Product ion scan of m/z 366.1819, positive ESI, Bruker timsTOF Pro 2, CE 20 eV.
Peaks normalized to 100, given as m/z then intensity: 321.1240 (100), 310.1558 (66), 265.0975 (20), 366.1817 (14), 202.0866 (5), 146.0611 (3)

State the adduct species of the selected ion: [M+H]+. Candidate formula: C21H23N3O3. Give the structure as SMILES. CCNC(=O)c1cccc(NC(=O)c2ccc3c(c2)CCN3C(=O)CC)c1.
